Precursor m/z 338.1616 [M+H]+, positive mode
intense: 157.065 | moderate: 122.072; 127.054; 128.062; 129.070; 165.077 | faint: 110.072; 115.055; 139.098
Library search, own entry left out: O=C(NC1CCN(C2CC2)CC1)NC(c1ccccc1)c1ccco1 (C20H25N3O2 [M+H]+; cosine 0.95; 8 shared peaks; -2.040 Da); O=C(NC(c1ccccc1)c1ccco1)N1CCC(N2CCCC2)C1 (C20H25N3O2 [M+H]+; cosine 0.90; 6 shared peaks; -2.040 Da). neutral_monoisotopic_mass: 337.1539. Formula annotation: C18H19N5O2. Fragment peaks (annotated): 165.077 C7H9N4O+, 157.065 C11H9O+, 129.070 C10H9+, 128.062 C10H8+, 122.072 C6H8N3+. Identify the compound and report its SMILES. O=C(NCc1nnc2n1CCC2)NC(c1ccccc1)c1ccco1. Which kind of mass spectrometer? Bruker timsTOF Pro 2. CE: 40 eV. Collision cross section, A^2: 183.7.
